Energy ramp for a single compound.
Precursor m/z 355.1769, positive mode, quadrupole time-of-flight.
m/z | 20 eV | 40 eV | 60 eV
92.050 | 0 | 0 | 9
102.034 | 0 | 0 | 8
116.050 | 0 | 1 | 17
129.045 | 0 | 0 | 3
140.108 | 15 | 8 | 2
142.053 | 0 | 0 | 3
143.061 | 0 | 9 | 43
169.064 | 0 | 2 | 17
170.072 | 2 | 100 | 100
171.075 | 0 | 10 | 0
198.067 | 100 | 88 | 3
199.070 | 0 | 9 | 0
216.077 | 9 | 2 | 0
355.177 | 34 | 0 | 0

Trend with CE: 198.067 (C11H8N3O+) dominant early, 170.072 (C10H8N3+) dominant late.
- In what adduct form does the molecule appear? [M+H]+
- What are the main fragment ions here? 198.067 C11H8N3O+; 170.072 C10H8N3+; 169.064 C12H9O+; 143.061 C9H7N2+; 140.108 C8H14NO+; 116.050 C8H6N+
- Molecular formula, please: C19H22N4O3
- Give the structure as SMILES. OC(=O)CCC1CCCCN1C(=O)c1cccc(Nc2cnccn2)c1
- Compound: 3-(1-{3-[(pyrazin-2-yl)amino]benzoyl}piperidin-2-yl)propanoic acid
